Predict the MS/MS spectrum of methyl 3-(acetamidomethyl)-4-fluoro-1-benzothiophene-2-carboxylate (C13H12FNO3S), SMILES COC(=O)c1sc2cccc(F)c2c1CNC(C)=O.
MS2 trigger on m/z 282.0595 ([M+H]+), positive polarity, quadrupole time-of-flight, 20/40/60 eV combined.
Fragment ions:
minor, 0-5%: [101.0390 107.0296 109.0453 [C7H6F+] 121.0451 133.0458 151.0017 [C8H4FS+] 167.0199]
intermediate, 5-30%: [145.0112 [C9H5S+] 152.0097 [C8H5FS+] 178.9968 [C9H4FOS+] 195.0161 [C9H6FNOS+] 208.0233 [C10H7FNOS+] 225.0202]
dominant, 30-100%: [165.0176 [C9H6FS+] 193.0126 [C10H6FOS+] 223.0231 [C11H8FO2S+]]
